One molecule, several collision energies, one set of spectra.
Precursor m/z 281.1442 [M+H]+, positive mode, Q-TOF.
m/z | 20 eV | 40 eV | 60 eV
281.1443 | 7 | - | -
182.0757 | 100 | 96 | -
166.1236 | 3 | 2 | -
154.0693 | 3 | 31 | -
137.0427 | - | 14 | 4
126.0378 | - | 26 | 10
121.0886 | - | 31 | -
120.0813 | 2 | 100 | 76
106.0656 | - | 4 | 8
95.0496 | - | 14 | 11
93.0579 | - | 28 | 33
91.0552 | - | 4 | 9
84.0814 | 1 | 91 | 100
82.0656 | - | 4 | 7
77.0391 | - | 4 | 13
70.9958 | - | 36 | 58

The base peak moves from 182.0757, C8H12N3S+, at the lowest energy to 84.0814, C5H10N+, at the highest.
{"fragments": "182.0757 C8H12N3S+, 121.0886 C8H11N+, 120.0813 C8H10N+, 95.0496 C6H7O+, 93.0579 C6H7N+, 84.0814 C5H10N+, 77.0391 C6H5+", "formula": "C13H20N4OS", "smiles": "O=C(NCC1CC1)C1(NCc2csnn2)CCCC1"}
